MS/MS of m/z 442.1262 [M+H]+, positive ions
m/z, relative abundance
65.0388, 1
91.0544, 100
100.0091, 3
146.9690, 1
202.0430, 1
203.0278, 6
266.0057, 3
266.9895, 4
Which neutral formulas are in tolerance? C16H20ClF4N5O3 (-0.4 ppm), C22H23N3O3S2 (+1.9 ppm), C15H26ClFN5O3PS (+5.1 ppm), C22H20FN3O4S (+7.0 ppm), C13H24ClF4N5O3S (-8.0 ppm); 249 CHNOPSFCl formulas within 10 ppm. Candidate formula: C22H23N3O3S2. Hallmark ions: 91.0544 = benzyl/tropylium. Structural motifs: amide, sulfonamide, benzene ring, thiazole. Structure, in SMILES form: O=C(c1ccc(S(=O)(=O)Nc2nccs2)cc1)N(Cc1ccccc1)CC1CCC1. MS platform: Bruker timsTOF Pro 2. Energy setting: 40 eV. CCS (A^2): 213.2.
